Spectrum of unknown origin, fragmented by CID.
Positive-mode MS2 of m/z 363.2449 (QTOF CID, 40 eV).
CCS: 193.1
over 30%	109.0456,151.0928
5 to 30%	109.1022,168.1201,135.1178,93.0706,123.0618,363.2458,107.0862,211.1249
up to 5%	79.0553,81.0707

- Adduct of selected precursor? [M+H]+
- Best-fit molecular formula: C21H31FN2O2
- Resolved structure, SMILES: CC(C)(CNC(=O)NC1CCC2(CCOCC2)CC1)c1cccc(F)c1
